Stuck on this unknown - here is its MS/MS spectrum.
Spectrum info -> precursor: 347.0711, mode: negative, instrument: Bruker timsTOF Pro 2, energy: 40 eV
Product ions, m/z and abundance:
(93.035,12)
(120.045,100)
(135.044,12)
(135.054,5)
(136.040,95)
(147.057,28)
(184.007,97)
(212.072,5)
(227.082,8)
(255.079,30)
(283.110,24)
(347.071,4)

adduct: [M-H]-
formula: C16H16N2O5S
smiles: NC(=O)c1ccc(S(=O)(=O)NCc2ccc3c(c2)OCCO3)cc1
